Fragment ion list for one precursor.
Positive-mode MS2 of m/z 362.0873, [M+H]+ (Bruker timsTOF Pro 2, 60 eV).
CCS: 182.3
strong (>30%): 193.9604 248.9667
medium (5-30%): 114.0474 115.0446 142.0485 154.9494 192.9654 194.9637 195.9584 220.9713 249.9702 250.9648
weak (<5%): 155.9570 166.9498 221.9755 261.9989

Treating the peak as [M+H]+ leaves a neutral of 362.0873 - 1.0073 = 361.0800 Da.
Elemental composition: C17H20BrN3O, +2.9 ppm, RDBE 9.
Annotated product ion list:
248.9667 C10H6BrN2O+, loss of C7H15N
220.9713 C9H6BrN2+, loss of C8H15NO
154.9494 C6H4Br+, loss of C11H17N3O
Observed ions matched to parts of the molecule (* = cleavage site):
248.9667 *C(=O)c1cc(-c2ccc(Br)cc2)[nH]n1
220.9713 *c1cc(-c2ccc(Br)cc2)[nH]n1
154.9494 *c1ccc(Br)cc1
Best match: CN(C(=O)c1cc(-c2ccc(Br)cc2)[nH]n1)C1CCCCC1 [C17H20BrN3O]
